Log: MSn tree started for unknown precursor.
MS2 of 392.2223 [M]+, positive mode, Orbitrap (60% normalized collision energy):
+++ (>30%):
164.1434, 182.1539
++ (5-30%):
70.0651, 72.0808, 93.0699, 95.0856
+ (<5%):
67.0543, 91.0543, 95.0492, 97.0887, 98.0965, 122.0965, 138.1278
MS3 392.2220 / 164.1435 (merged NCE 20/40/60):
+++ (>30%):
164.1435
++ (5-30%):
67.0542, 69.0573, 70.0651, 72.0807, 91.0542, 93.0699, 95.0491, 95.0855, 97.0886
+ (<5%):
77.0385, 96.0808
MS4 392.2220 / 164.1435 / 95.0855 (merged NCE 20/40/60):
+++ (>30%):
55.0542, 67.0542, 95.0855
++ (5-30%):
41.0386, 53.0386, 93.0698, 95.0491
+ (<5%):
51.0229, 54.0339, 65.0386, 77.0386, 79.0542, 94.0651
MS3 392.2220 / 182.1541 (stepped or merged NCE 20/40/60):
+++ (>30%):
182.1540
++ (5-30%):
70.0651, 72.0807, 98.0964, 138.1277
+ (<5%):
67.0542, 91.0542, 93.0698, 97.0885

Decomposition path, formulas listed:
C25H30NO3+, minus C14H12O3 gives C11H18N+, minus C4H7N gives C7H11+
C25H30NO3+, minus C14H10O2 gives C11H20NO+
{"formula": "C25H30NO3+", "smiles": "O=C(OC1CC2CCC(C1)[N+]21CCCC1)C(O)(c1ccccc1)c1ccccc1", "name": "Trospium"}
